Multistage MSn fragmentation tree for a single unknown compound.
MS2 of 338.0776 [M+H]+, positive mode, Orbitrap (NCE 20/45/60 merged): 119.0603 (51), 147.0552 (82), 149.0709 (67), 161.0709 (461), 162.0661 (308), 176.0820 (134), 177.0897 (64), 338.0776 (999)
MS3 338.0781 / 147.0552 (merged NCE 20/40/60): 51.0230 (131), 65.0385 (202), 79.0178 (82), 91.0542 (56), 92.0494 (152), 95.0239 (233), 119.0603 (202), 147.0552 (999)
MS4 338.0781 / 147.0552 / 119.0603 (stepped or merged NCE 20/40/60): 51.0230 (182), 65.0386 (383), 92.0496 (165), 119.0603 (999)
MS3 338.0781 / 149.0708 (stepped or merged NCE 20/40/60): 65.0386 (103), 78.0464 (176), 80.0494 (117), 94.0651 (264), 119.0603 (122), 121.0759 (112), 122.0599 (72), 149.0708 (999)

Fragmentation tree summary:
C12H15F3N3O3S+, minus C4H8F3NO2S gives C8H7N2O+, minus CO gives C7H7N2+
C12H15F3N3O3S+, minus C4H6F3NO2S gives C8H9N2O+
formula: C12H14F3N3O3S
smiles: Cn1nccc1-c1ccc(CNS(=O)(=O)CCC(F)(F)F)o1
